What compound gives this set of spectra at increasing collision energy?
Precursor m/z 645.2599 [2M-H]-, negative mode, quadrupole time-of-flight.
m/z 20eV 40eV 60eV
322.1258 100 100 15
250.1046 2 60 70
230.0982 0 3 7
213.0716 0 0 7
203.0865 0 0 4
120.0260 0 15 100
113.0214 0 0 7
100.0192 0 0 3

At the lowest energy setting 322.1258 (C17H18F2NO3-) is the base peak; at the highest, 120.0260 (C7H3FN-) is.
{"fragments": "322.1258 C17H18F2NO3-, 250.1046 C14H14F2NO-, 120.0260 C7H3FN-", "formula": "C17H19F2NO3", "name": "3-(1-{bicyclo[3.1.0]hexan-6-yl}-N-[(2,3-difluorophenyl)methyl]formamido)propanoic acid", "smiles": "C(=O)(O)CCN(Cc1cccc(F)c1F)C(=O)C1C2CCCC21"}
